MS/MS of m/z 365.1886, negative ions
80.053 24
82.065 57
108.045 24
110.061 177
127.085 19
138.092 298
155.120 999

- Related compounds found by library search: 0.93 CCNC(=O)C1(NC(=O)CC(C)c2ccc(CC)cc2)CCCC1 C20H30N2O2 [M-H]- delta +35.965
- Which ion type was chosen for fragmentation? [M+HCOO]-
- What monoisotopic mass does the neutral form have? 320.1900
- Which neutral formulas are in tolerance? C19H29O2P (-0.4 ppm), C11H25FN8S (-0.9 ppm), C18H25FN2O2 (+1.2 ppm), C10H24N8O4 (-5.2 ppm), C13H28N4O3S (+6.8 ppm); 18 CHNOPSFCl formulas within 10 ppm
- Suggest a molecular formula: C18H25FN2O2
- Fragment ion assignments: 155.120 C8H15N2O-; 138.092 C8H12NO-; 110.061 C6H8NO-; 82.065 C5H8N-
- What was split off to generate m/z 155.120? C11H11FO3
- Which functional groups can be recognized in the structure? amide; benzene ring; aryl fluoride
- Structure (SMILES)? CCNC(=O)C1(NC(=O)CC(C)c2cccc(F)c2)CCCC1
- Instrument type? Bruker timsTOF Pro 2
- CE: 60 eV
- CCS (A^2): 186.3
